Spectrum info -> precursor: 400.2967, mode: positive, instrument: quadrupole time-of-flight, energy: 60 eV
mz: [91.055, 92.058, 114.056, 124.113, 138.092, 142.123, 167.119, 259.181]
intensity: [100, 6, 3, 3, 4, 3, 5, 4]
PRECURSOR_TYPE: [M+H]+. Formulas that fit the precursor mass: C24H37N3O2 (+2.1 ppm), C14H38FN9OS (-2.5 ppm), C21H38F5N (-7.6 ppm); 24 CHNOPSFCl formulas within 10 ppm. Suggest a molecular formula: C24H37N3O2. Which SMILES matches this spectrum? CCC1(CNC(=O)N2CCC3(CCCOC3)C2)CCN(Cc2ccccc2)CC1.
